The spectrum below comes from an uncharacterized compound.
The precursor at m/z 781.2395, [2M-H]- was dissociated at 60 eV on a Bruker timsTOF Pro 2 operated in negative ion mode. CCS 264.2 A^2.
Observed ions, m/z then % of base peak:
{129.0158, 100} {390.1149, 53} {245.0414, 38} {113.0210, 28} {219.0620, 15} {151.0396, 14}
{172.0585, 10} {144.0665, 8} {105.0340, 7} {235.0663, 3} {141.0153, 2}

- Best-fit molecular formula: C20H19F2NO5
- Propose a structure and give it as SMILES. c1cccc(C(Oc2ccc(F)c(F)c2)C(=O)N2CCOC(CC(=O)O)C2)c1
